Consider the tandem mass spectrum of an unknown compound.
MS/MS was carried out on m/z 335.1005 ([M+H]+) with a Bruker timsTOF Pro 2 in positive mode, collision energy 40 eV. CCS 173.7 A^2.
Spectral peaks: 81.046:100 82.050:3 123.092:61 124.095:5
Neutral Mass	334.0922
Precursor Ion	C15H19N4OS2+
Fragments	123.092 C7H11N2+; 81.046 C4H5N2+
Formula	C15H18N4OS2
Rdbe	9
Groups	thioether, thiophene, pyrazole, pyrimidine
Smiles	C(C)(C)n1ccc(CSc2nc3ccsc3c(=O)n2CC)n1
